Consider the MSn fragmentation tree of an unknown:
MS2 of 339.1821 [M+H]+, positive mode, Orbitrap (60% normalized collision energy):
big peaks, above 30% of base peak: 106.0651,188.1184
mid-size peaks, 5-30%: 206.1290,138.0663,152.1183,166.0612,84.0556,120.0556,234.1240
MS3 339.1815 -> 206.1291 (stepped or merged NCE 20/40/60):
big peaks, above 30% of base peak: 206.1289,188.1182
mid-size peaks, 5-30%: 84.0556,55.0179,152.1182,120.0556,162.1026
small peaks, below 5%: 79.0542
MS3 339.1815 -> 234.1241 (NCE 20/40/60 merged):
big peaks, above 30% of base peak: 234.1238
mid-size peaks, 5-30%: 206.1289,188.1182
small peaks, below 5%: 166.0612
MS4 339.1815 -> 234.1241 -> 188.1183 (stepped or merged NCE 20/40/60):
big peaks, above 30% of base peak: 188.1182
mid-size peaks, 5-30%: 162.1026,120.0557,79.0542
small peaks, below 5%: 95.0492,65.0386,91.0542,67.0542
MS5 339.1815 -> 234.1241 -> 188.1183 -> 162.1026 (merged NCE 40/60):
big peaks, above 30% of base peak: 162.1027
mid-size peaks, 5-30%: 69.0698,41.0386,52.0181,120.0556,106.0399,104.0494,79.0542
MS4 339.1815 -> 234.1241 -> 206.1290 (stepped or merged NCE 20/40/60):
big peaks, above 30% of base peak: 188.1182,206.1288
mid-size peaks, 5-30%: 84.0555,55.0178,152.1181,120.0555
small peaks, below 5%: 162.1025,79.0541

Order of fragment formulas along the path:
C19H23N4O2+ -(C8H7NO)-> C11H16N3O+
C19H23N4O2+ -(C7H7N)-> C12H16N3O2+ -(CH2O2)-> C11H14N3+ -(C2H2)-> C9H12N3+
C19H23N4O2+ -(C7H7N)-> C12H16N3O2+ -(CO)-> C11H16N3O+
{"formula": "C19H22N4O2", "smiles": "O=C(Nc1cc(C2CCCC2)[nH]n1)C1CC(=O)N(c2ccccc2)C1", "name": "N-(5-cyclopentyl-1H-pyrazol-3-yl)-5-oxo-1-phenylpyrrolidine-3-carboxamide"}
